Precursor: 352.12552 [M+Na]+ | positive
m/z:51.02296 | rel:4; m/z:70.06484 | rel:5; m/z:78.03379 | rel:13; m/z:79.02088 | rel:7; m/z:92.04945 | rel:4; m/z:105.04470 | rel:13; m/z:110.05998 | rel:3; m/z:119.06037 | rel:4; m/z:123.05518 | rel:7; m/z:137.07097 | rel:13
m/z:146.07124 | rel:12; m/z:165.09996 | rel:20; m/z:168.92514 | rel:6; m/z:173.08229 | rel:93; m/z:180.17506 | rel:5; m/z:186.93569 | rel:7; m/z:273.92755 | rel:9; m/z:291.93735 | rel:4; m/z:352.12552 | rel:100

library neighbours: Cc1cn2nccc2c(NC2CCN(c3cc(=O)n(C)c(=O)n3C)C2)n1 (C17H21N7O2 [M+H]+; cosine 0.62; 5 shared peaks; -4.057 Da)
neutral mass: 329.1351
formula: C15H18F3N3O2
precursor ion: C15H18F3N3NaO2+
smiles: CN(C)C(=O)C1CCCN1C(=O)Cc1cccc(C(F)(F)F)n1
instrument: Orbitrap ID-X, MSn scans merged into one pseudo-MS2
collision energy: stepped or merged NCE 20/40/45/60
